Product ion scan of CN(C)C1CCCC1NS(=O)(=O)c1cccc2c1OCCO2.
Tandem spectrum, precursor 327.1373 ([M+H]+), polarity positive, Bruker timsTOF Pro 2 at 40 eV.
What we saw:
[67.054: 3, 71.073: 9, 79.054: 3, 82.065: 5, 84.081: 11, 107.013: 66, 110.096: 6, 111.104: 3, 112.112: 83, 135.045: 100, 151.040: 2, 158.991: 2, 163.051: 3, 199.006: 39, 201.004: 3, 327.135: 2]
CCS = 172.1
